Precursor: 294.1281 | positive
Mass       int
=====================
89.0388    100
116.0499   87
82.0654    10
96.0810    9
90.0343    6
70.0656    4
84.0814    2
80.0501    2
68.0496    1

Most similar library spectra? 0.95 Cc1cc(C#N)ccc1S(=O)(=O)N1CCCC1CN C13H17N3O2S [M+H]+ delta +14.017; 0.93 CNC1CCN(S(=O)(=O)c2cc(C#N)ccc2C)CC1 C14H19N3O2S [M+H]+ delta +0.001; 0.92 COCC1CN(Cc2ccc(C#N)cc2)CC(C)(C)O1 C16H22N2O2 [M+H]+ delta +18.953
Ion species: [M+H]+
Candidate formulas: C12H13F2N7 (+2.6 ppm), C14H19N3O2S (+3.5 ppm), C11H18ClF2N5 (-3.6 ppm); 28 CHNOPSFCl formulas within 10 ppm
Chemical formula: C14H19N3O2S
Which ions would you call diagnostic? 70.0656 = pyrrolinium (proline/pyrrolidine immonium)
Q: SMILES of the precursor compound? CNCC1CCCN1S(=O)(=O)c1ccc(C#N)cc1C
Molecule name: 3-methyl-4-({2-[(methylamino)methyl]pyrrolidin-1-yl}sulfonyl)benzonitrile
Instrument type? Bruker timsTOF Pro 2
Energy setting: 60 eV
